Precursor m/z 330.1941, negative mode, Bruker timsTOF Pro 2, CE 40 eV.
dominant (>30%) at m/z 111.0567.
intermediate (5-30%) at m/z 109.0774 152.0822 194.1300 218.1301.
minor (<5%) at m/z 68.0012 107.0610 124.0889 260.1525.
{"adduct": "[M-H]-", "formula": "C17H25N5O2", "fragments": "218.1301 C12H16N3O-; 194.1300 C10H16N3O-; 152.0822 C7H10N3O-; 111.0567 C5H7N2O-; 109.0774 C6H9N2-", "smiles": "O=C(c1c[nH]c(C(C)C)n1)N1CCCC(c2noc(C(C)C)n2)C1"}
